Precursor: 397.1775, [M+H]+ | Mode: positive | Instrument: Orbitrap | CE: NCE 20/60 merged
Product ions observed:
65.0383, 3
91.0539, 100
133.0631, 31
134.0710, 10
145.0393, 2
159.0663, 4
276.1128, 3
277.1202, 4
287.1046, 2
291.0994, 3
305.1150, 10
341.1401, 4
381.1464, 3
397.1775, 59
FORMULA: C23H20N6O
SMILES: COc1cccc2c(NCc3ccccc3)nc(-n3c(N)nc4ccccc43)nc12
